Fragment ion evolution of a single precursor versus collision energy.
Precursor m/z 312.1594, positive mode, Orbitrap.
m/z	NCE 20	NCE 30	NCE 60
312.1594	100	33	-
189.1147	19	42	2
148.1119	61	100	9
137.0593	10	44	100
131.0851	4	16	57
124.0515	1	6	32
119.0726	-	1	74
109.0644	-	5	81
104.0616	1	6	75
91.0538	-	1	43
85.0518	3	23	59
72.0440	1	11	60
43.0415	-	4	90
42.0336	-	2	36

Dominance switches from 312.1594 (C19H22NO3+) to 137.0593 (C8H9O2+) across the collision energy range.
Question: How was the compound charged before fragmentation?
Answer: [M+H]+
Question: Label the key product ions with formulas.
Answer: 189.1147 C12H15NO+; 148.1119 C10H14N+; 137.0593 C8H9O2+; 131.0851 C10H11+; 124.0515 C7H8O2+; 119.0726 C8H9N+; 109.0644 C7H9O+; 104.0616 C8H8+
Question: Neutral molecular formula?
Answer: C19H21NO3
Question: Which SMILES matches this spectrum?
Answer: COc1ccc(OCC(=O)N2CCC(c3ccccc3)C2)cc1
